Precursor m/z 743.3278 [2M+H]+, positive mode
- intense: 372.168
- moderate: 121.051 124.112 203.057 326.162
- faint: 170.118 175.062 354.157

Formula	C18H21N5O4
Fragments	326.162 C17H20N5O2+; 203.057 C9H7N4O2+; 124.112 C8H14N+
Smiles	O=C(O)C1CC2CCCCC2N1C(=O)CCc1nc(-c2ncccn2)no1
Name	1-{3-[3-(pyrimidin-2-yl)-1,2,4-oxadiazol-5-yl]propanoyl}-octahydro-1H-indole-2-carboxylic acid
Instrument	Bruker timsTOF Pro 2
Collision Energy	20/40/60 eV combined
Ccs	268.2
